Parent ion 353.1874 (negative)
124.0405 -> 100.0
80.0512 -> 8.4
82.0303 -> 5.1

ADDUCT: [M-H]-
FORMULA: C21H26N2O3
PRECURSOR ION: C21H25N2O3-
SMILES: Cc1ccc(C2CCCCN2C(=O)CCn2c(C)cc(O)cc2=O)cc1
INSTRUMENT: Bruker timsTOF Pro 2
COLLISION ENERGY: 40 eV
CCS: 190.3
